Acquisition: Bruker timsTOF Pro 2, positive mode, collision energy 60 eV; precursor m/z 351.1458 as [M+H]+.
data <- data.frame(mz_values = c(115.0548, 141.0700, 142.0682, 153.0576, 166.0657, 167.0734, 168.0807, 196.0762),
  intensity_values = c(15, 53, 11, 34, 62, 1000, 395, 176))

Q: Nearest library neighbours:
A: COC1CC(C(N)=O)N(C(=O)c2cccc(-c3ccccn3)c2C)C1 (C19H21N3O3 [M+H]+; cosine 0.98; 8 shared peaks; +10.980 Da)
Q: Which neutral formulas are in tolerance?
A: C18H26Cl2F2 (+1.6 ppm), C19H18N4O3 (+1.8 ppm), C15H23FO8 (+2.4 ppm), C10H24ClFN4O6 (+4.8 ppm); 75 CHNOPSFCl formulas within 10 ppm
Q: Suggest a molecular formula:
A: C19H18N4O3
Q: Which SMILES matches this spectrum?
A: Cc1c(C(=O)N2CCOC(c3ncon3)C2)cccc1-c1ccccn1
